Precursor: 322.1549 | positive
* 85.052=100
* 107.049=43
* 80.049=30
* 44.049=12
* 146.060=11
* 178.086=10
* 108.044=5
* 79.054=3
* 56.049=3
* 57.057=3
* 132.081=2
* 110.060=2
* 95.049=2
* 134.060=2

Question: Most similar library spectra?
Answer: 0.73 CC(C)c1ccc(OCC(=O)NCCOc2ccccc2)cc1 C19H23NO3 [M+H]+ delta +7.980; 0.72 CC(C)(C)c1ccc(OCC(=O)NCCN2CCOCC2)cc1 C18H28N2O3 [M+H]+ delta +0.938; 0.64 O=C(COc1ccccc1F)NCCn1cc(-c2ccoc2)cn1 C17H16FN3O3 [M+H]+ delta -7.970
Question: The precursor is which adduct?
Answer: [M+H]+
Question: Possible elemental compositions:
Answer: C11H20F5N3O2 (+0.2 ppm), C19H19N3O2 (-0.3 ppm), C14H20ClN7 (+2.3 ppm), C13H25Cl2N5 (-3.4 ppm); 17 CHNOPSFCl formulas within 5 ppm
Question: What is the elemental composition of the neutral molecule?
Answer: C19H19N3O2
Question: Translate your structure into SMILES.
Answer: O=C(COc1ccccc1)NCCn1cc(-c2ccccc2)cn1
Question: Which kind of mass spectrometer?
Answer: Orbitrap ID-X
Question: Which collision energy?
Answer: NCE 60%
